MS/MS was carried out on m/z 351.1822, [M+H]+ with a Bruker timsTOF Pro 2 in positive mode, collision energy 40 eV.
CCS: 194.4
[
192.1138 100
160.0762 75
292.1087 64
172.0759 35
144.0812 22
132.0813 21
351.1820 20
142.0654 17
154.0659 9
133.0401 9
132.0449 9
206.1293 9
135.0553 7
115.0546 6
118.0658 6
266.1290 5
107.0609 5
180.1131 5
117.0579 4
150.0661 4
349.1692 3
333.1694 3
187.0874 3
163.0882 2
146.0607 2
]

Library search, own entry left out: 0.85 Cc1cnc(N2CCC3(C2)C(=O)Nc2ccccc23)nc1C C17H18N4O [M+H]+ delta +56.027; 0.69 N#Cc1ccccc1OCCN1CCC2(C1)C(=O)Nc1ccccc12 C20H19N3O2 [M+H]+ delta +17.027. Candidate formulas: C13H22N10S (-0.1 ppm), C15H25F3N4S (-0.8 ppm), C20H22N4O2 (+1.8 ppm), C14H24F2N4O4 (-4.7 ppm), C9H24F2N6O6 (+6.8 ppm); 48 CHNOPSFCl formulas within 10 ppm. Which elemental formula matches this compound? C20H22N4O2. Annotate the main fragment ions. 292.1087 C17H14N3O2+; 192.1138 C10H14N3O+; 172.0759 C11H10NO+; 160.0762 C10H10NO+; 154.0659 C11H8N+; 144.0812 C10H10N+; 142.0654 C10H8N+; 132.0813 C9H10N+. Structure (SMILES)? CCCNC(=O)c1ccc(N2CCC3(C2)C(=O)Nc2ccccc23)nc1.
